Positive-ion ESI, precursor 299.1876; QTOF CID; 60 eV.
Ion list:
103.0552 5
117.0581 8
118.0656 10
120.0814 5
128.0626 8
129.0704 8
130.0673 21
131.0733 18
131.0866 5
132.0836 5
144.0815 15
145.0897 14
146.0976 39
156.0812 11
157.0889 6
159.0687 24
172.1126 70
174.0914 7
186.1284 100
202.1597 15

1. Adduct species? [M+H]+
2. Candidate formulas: C15H27N2O2P (-2.3 ppm), C17H22N4O (+3.2 ppm), C9H26N6O3S (+5.4 ppm), C12H28FN2O3P (-6.2 ppm); 16 CHNOPSFCl formulas within 10 ppm
3. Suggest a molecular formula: C17H22N4O
4. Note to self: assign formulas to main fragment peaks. 186.1284 C13H16N+, 172.1126 C12H14N+, 146.0976 C10H12N+
5. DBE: 9
6. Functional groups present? amide; benzene ring
7. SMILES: C(C)(C(=O)N1CCc2cc(C(C)(C)C)ccc21)n1cncn1
